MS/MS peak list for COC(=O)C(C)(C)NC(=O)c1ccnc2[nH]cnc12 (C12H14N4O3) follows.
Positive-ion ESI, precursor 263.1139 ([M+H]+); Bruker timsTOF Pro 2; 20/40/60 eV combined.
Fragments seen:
+++ [30-100%]	203.0932 [C10H11N4O+], 118.0404 [C6H4N3+], 146.0358 [C7H4N3O+], 263.1144 [C12H15N4O3+]
++ [5-30%]	145.0514 [C7H5N4+], 175.0985 [C9H11N4+], 91.0293, 134.0716
+ [0-5%]	73.0657 [C4H9O+], 164.0459, 136.0509
